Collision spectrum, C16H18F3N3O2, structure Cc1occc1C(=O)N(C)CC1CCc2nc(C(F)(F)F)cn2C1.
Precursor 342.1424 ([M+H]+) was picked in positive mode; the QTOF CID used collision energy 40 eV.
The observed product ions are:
109.0287	999	C6H5O2+
163.0672	26
183.0736	143
203.0799	131	C9H10F3N2+
302.1302	28	C16H17FN3O2+
322.1365	22	C16H18F2N3O2+
324.1319	24	C16H17F3N3O+
342.1432	29	C16H19F3N3O2+
